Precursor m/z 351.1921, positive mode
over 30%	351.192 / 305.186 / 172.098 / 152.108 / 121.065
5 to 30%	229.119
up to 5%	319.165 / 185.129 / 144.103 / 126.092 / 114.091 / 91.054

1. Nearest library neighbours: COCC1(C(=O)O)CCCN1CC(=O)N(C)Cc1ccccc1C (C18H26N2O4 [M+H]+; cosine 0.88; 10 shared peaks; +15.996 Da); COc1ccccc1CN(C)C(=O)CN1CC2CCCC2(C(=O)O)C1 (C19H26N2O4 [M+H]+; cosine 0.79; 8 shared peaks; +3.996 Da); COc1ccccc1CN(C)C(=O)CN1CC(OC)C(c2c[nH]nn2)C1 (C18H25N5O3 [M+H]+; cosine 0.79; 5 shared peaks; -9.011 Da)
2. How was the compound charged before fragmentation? [M+H]+
3. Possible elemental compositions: C18H26N2O5 (+1.9 ppm), C16H31O6P (-2.9 ppm), C21H28F2S (-9.0 ppm); 43 CHNOPSFCl formulas within 10 ppm
4. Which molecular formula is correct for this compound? C18H26N2O5
5. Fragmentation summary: 319.165 C17H23N2O4+, 305.186 C17H25N2O3+, 229.119 C10H17N2O4+, 172.098 C8H14NO3+, 152.108 C9H14NO+, 121.065 C8H9O+
6. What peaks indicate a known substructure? 91.054 = benzyl/tropylium
7. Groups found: carboxylic acid, amide, methoxy, tertiary amine, benzene ring, pyrrolidine
8. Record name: 2-(methoxymethyl)-1-({[(2-methoxyphenyl)methyl](methyl)carbamoyl}methyl)pyrrolidine-2-carboxylic acid
9. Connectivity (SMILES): C1CCN(CC(=O)N(C)Cc2ccccc2OC)C1(COC)C(=O)O
10. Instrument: Bruker timsTOF Pro 2
11. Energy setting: 20 eV
12. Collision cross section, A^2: 178.5
